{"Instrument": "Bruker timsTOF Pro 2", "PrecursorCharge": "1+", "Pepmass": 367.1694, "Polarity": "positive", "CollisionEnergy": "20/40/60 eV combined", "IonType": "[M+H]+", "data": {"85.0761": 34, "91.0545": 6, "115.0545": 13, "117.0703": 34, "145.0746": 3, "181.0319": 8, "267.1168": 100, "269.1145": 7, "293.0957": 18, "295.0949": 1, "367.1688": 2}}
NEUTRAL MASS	366.1613
PRECURSOR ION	C18H27N2O4S+
FRAGMENTS	293.0957 C14H17N2O3S+; 267.1168 C13H19N2O2S+; 117.0703 C9H9+; 115.0545 C9H7+; 85.0761 C4H9N2+
DIAGNOSTIC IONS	91.0545 = benzyl/tropylium
FORMULA	C18H26N2O4S
RDBE	7
SMILES	CC(C)COC(=O)N1CCN(S(=O)(=O)c2ccc3c(c2)CCC3)CC1
